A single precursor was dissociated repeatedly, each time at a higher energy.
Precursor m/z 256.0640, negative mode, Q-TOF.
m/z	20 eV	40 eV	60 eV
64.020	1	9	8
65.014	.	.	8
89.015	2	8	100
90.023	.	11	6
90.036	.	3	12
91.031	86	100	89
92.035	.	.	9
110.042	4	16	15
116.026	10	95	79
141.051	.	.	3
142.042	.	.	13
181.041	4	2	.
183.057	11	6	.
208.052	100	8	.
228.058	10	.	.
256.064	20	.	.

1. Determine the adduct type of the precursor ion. [M-H]-
2. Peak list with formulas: 110.042 C6H5FN-
3. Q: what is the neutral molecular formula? C12H8FN5O
4. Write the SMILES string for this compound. O=C(Nc1ccccc1F)c1ccc2nnnn2c1
